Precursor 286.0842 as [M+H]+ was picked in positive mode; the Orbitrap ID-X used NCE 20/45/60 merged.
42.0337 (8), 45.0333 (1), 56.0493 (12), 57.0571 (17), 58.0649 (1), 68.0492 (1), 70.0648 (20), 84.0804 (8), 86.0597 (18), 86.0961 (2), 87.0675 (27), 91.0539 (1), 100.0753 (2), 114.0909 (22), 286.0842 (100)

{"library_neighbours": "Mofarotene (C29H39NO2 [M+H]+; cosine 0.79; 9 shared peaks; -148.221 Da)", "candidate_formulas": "C13H16ClNO4 (+0.5 ppm), C11H18ClF2NOS (+1.2 ppm), C15H7N7 (+2.2 ppm), C7H8F5N7 (+2.8 ppm), C9H17F2N3OS2 (-4.2 ppm); 20 CHNOPSFCl formulas within 5 ppm", "formula": "C13H16ClNO4", "precursor_ion": "C13H17ClNO4+", "fragments": "114.0909 C6H12NO+; 87.0675 C4H9NO+; 70.0648 C4H8N+", "smiles": "O=C(O)c1ccc(OCCN2CCOCC2)c(Cl)c1"}
